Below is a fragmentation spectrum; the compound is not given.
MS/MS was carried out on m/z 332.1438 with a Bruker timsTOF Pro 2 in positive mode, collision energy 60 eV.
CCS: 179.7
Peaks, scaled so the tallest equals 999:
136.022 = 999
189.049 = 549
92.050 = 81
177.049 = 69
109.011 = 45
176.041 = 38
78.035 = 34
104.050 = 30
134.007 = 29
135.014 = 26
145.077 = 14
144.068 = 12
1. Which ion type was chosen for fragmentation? [M+H]+
2. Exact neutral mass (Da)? 331.1354
3. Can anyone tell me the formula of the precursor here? C17H22N3O2S+
4. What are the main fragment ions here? 189.049 C10H9N2S+; 177.049 C9H9N2S+; 176.041 C9H8N2S+; 92.050 C6H6N+; 78.035 C5H4N+
5. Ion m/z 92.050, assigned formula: C6H6N+
6. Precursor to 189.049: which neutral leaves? C7H13NO2
7. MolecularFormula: C17H21N3O2S
8. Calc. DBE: 9
9. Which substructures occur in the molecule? amide, pyridine, thiazole
10. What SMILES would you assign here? c1ccnc(-c2csc(CCNC(=O)COC3CCCC3)n2)c1
